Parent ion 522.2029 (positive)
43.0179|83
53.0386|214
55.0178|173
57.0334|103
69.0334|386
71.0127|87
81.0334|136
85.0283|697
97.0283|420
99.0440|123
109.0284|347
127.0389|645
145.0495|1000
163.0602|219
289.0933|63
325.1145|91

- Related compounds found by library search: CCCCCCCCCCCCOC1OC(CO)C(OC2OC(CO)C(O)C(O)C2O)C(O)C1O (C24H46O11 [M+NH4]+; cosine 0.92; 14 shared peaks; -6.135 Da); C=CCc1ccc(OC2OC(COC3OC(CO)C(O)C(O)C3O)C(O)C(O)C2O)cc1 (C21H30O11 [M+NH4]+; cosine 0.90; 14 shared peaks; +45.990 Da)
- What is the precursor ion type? [M+NH4]+
- Formula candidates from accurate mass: C18H32O16 (+0.1 ppm), C19H27F2N6O6P (-1.4 ppm), C16H22F6N8O4 (+4.5 ppm), C25H35Cl2FO3S (+4.5 ppm); 211 CHNOPSFCl formulas within 5 ppm
- Elemental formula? C18H32O16
- Fragment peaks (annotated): 163.0602 C6H11O5+, 145.0495 C6H9O4+, 127.0389 C6H7O3+, 109.0284 C6H5O2+, 97.0283 C5H5O2+, 85.0283 C4H5O2+, 69.0334 C4H5O+, 53.0386 C4H5+
- Determine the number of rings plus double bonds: 3
- Assign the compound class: Organooxygen compounds / Carbohydrates and carbohydrate conjugates
- Structure, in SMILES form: OCC1OC(OC2C(O)C(CO)OC2(CO)OC2OC(CO)C(O)C(O)C2O)C(O)C(O)C1O
- Name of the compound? Melezitose
- MS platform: Orbitrap ID-X, MSn scans merged into one pseudo-MS2
- Which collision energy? merged NCE 15/20/40/60
